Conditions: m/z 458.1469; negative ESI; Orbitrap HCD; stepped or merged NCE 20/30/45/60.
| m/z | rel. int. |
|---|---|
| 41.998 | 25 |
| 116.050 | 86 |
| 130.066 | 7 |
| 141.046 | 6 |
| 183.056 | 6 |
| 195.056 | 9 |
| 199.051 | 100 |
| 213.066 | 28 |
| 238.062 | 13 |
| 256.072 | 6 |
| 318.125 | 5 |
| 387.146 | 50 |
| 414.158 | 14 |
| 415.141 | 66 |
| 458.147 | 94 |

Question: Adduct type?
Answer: [M-H]-
Question: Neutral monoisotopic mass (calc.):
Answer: 459.1543
Question: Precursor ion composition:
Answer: C24H20N5O5-
Question: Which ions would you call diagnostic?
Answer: 41.998 = cyanate
Question: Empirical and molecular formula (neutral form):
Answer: C24H21N5O5
Question: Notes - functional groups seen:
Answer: amide; imide; urea; benzene ring; indole
Question: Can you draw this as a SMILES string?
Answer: CC1(c2cccc(CNC(=O)CN3C(=O)Cn4c(cc5ccccc54)C3=O)c2)NC(=O)NC1=O
